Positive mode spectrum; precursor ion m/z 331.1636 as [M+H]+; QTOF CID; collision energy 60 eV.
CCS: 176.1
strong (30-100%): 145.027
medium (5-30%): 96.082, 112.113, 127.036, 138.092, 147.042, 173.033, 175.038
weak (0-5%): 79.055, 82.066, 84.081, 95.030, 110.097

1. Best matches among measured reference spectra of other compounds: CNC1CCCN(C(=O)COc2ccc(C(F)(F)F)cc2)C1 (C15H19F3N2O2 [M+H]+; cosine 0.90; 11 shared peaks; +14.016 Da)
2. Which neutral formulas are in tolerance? C18H25ClF2O (+0.4 ppm), C11H27N2O7P (+2.2 ppm), C16H21F3N2O2 (+2.5 ppm), C18H22N2O4 (-4.9 ppm), C11H28ClN4O3P (-7.4 ppm); 47 CHNOPSFCl formulas within 10 ppm
3. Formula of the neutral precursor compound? C16H21F3N2O2
4. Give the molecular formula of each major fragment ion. 175.038 C8H6F3O+; 147.042 C7H6F3+; 145.027 C7H4F3+; 112.113 C7H14N+; 96.082 C6H10N+; 84.081 C5H10N+; 82.066 C5H8N+
5. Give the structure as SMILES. O=C(COc1cccc(C(F)(F)F)c1)N1CCCC(C(C)N)C1
